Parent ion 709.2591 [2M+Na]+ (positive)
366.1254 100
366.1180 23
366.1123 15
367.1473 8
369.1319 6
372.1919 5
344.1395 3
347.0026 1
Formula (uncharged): C18H21N3O2S. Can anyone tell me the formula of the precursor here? C36H42N6NaO4S2+. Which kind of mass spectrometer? Bruker timsTOF Pro 2. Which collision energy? 20 eV.
